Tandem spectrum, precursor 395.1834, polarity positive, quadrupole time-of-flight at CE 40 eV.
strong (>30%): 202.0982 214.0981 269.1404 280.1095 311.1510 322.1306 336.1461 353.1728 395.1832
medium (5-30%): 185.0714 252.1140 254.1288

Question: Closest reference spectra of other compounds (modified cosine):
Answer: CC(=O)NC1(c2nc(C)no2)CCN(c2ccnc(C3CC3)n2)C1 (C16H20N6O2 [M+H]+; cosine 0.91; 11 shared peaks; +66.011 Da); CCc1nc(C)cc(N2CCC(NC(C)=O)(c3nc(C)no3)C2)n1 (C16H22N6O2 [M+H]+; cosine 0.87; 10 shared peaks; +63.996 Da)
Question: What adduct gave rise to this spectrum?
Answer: [M+H]+
Question: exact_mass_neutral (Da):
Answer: 394.1753
Question: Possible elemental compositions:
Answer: C20H22N6O3 (+2.0 ppm), C10H28F2N8O2S2 (+4.2 ppm), C20H25ClF2N4 (+6.5 ppm), C14H27ClN6O5 (+7.6 ppm), C13H29ClF2N4O5 (-8.4 ppm); 106 CHNOPSFCl formulas within 10 ppm
Question: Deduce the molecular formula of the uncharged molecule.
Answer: C20H22N6O3
Question: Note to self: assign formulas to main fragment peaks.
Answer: 353.1728 C18H21N6O2+; 336.1461 C18H18N5O2+; 322.1306 C17H16N5O2+; 311.1510 C17H19N4O2+; 280.1095 C16H14N3O2+; 269.1404 C15H17N4O+; 214.0981 C12H12N3O+; 202.0982 C11H12N3O+
Question: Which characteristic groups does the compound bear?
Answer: amide, methoxy, benzene ring, pyrrolidine, pyrimidine
Question: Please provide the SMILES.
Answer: COc1ccc(-c2nccc(N3CCC(NC(C)=O)(c4nc(C)no4)C3)n2)cc1
